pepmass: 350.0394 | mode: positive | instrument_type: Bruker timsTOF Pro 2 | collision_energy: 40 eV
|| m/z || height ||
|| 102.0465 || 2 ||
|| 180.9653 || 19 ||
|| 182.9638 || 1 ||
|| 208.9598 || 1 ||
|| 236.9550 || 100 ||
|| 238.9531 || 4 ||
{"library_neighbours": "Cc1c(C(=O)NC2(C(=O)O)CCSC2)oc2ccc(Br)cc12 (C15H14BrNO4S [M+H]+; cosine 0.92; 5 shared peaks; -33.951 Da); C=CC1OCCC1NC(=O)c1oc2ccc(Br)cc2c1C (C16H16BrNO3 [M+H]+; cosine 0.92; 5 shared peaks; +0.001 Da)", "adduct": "[M+H]+", "neutral_mass": "349.0314", "formula": "C16H16BrNO3", "precursor_ion": "C16H17BrNO3+", "fragments": "236.9550 C10H6BrO2+, 180.9653 C8H6Br+", "name": "1-(7-bromo-5-methyl-1-benzofuran-2-carbonyl)-3-cyclopropylazetidin-3-ol", "smiles": "Cc1cc(Br)c2oc(C(=O)N3CC(O)(C4CC4)C3)cc2c1"}
